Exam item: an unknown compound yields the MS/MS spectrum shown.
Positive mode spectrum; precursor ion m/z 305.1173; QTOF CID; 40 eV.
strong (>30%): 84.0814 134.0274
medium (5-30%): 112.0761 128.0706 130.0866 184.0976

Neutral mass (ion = [M+H]+): 305.1173 - 1.0073 = 304.1100 Da.
formula_candidates=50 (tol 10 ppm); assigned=C12H20N2O5S; error=+2.4 ppm; rdbe=4
Subformula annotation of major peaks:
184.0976 C9H14NO3+, loss of C3H7NO2S
134.0274 C4H8NO2S+, loss of C8H13NO3
130.0866 C6H12NO2+, loss of C6H9NO3S
128.0706 C6H10NO2+, loss of C6H11NO3S
112.0761 C6H10NO+, loss of C6H11NO4S
84.0814 C5H10N+, loss of C7H11NO5S
Matched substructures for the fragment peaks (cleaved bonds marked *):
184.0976 *CCC(=O)N1CCC(C)(C(=O)O)C1
134.0274 *CN1CCCS1(=O)=O
130.0866 *N1CCC(C)(C(=O)O)C1
128.0706 *N1CCC(C)(C(=O)O)C1
Answer: C12H20N2O5S, CC1(C(=O)O)CCN(C(=O)CCN2CCCS2(=O)=O)C1
